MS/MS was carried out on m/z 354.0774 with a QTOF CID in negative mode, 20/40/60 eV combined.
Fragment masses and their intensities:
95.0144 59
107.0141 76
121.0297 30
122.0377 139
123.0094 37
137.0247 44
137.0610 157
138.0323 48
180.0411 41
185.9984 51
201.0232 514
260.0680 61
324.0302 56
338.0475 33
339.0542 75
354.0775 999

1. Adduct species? [M-H]-
2. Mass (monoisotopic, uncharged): 355.0838
3. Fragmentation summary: 339.0542 C13H13N3O6S-; 201.0232 C8H9O4S-; 137.0610 C8H9O2-
4. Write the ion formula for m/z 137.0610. C8H9O2-
5. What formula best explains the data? C14H17N3O6S
6. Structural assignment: CCOC(=O)c1cc(NS(=O)(=O)c2ccc(OC)c(OC)c2)[nH]n1
